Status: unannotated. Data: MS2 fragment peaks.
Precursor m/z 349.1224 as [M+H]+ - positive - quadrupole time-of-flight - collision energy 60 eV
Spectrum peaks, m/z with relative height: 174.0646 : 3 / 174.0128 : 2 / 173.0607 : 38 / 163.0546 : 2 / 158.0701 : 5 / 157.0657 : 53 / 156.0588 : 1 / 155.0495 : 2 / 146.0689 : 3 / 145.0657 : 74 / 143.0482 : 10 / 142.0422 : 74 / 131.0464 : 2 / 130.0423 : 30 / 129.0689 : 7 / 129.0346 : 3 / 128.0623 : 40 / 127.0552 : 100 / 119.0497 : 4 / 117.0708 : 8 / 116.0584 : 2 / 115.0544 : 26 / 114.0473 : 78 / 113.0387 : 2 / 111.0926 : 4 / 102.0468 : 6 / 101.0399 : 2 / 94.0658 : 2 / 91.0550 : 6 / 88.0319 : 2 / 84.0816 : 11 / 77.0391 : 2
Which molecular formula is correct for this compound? C17H20N2O4S
What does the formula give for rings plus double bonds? 9
Can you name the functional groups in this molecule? lactam; methoxy; sulfonamide; benzene ring
State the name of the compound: 4-methoxy-N-(2-oxoazepan-3-yl)naphthalene-1-sulfonamide
Report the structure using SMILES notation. O(C)c1ccc(S(=O)(=O)NC2CCCCNC2=O)c2ccccc12
